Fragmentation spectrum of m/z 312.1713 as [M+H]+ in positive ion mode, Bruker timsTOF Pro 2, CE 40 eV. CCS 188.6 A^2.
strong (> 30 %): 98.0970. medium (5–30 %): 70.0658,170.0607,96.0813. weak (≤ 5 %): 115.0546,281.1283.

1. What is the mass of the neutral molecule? 311.1634
2. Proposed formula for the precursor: C18H22N3O2+
3. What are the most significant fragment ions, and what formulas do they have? 170.0607 C11H8NO+; 98.0970 C6H12N+; 96.0813 C6H10N+; 70.0658 C4H8N+
4. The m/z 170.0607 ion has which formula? C11H8NO+
5. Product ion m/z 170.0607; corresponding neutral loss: C7H14N2O
6. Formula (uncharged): C18H21N3O2
7. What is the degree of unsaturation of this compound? 10
8. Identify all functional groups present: amide; tertiary amine; benzene ring; pyridine; piperidine
9. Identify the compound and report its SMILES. CN1CCCC(NC(=O)c2ccc(Oc3ccccc3)cn2)C1
